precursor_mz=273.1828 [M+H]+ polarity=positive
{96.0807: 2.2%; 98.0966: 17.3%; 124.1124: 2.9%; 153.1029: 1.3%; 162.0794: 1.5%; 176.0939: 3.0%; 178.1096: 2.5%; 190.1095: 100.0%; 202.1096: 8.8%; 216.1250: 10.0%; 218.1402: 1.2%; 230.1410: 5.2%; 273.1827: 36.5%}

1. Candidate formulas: C16H23F3 (+1.2 ppm), C14H20N6 (+2.1 ppm), C13H25ClN4 (-4.6 ppm), C8H22F2N6O2 (-6.3 ppm); 8 CHNOPSFCl formulas within 10 ppm
2. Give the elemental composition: C14H20N6
3. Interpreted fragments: 230.1410 C12H16N5+; 216.1250 C11H14N5+; 202.1096 C10H12N5+; 190.1095 C9H12N5+; 98.0966 C6H12N+
4. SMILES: Cn1ncc2c(N3CCCN(C4CC4)CC3)ncnc21
5. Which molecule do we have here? 1-cyclopropyl-4-{1-methyl-1H-pyrazolo[3,4-d]pyrimidin-4-yl}-1,4-diazepane
6. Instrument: Bruker timsTOF Pro 2
7. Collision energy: 20 eV
8. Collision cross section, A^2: 161.2
